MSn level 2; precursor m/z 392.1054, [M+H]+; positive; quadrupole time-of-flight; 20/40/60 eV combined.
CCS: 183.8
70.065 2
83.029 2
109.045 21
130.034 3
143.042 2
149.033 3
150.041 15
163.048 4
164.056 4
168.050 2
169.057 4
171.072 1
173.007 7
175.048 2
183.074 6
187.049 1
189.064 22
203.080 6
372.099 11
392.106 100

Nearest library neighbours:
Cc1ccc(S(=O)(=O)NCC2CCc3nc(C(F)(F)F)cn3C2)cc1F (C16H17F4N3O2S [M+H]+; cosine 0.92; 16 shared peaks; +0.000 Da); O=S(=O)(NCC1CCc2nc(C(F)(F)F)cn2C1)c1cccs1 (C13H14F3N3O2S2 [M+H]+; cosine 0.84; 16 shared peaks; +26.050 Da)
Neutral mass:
391.0978
Identify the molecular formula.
C16H17F4N3O2S
Top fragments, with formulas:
372.099 C16H17F3N3O2S+; 173.007 C7H6FO2S+; 169.057 C8H7F2N2+; 163.048 C6H6F3N2+; 109.045 C7H6F+
Which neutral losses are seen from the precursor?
FH (hydrogen fluoride) to 372.099
Molecular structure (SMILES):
Cc1cc(F)cc(S(=O)(=O)NCC2CCc3nc(C(F)(F)F)cn3C2)c1
